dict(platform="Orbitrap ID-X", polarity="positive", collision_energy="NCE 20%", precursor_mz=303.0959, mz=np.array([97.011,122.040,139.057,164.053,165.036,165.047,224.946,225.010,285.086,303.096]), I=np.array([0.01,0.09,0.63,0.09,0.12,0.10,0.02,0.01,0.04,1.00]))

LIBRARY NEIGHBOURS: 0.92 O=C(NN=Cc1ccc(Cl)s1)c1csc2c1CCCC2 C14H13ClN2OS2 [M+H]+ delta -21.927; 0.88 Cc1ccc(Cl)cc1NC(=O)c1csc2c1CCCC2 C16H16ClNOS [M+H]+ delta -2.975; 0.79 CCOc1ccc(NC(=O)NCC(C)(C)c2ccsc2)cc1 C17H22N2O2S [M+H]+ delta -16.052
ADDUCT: [M+H]+
CANDIDATE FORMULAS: C14H17F2O3P (+0.9 ppm), C16H15FN2OS (-1.0 ppm), C10H15ClN6O3 (-2.6 ppm), C13H13F3N2O3 (+2.6 ppm), C10H18Cl2F2N4 (+3.2 ppm); 27 CHNOPSFCl formulas within 5 ppm
FORMULA: C16H15FN2OS
SMILES: O=C(NN=Cc1cccc(F)c1)c1csc2c1CCCC2
